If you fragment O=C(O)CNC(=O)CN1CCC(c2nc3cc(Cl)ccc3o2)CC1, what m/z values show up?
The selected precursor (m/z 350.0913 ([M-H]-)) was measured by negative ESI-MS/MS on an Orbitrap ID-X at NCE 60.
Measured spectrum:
productMz: [74.024, 140.998, 142.006, 151.990, 164.998, 166.006, 221.048]
height: [100, 8, 14, 4, 3, 2, 7]
ann: ["C2H4NO2-", null, null, "C7H3ClNO-", "C8H4ClNO-", "C8H5ClNO-", "C11H10ClN2O-"]
